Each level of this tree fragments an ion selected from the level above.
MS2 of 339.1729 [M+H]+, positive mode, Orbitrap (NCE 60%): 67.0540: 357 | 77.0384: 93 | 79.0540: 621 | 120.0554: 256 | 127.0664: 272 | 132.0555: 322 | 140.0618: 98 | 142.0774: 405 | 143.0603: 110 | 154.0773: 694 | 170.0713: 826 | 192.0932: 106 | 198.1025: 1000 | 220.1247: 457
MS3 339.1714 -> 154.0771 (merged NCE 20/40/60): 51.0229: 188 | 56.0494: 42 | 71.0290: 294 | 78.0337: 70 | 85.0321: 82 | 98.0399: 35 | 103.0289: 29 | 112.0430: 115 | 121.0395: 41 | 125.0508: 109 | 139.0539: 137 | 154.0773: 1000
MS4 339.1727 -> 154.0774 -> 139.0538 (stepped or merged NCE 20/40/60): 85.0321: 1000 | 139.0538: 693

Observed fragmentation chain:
C18H20FN6+ -(C11H11N3)-> C7H9FN3+ -(CH3)-> C6H6FN3+
Top-ranked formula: C18H19FN6
Inferred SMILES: CCc1ncnc(N2CCC3CN(c4ccc(C#N)cn4)CC32)c1F
